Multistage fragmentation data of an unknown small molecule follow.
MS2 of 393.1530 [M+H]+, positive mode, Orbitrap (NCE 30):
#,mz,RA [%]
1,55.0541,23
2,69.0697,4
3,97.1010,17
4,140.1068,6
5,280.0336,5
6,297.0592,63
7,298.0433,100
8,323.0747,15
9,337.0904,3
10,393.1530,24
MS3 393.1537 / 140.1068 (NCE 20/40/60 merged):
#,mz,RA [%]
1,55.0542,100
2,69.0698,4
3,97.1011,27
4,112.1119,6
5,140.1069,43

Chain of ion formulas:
C19H20F3N4O2+, minus C11H6F3N3O gives C8H14NO+
Question: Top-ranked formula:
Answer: C19H19F3N4O2
Question: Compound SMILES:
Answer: CC1CCCC(C)N1C(=O)c1cc2nc(-c3ccco3)cc(C(F)(F)F)n2n1
